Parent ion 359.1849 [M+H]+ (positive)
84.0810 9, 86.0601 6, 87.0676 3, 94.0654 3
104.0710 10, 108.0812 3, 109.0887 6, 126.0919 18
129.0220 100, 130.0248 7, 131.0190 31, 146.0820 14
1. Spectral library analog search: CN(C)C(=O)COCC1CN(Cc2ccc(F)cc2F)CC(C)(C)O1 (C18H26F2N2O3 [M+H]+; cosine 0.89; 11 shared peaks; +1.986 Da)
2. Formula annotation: C16H27ClN4O3
3. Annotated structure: CN(C)C(=O)COCC1CN(Cc2c(Cl)cnn2C)CC(C)(C)O1
4. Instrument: Bruker timsTOF Pro 2
5. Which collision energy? 40 eV
6. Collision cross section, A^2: 178.4
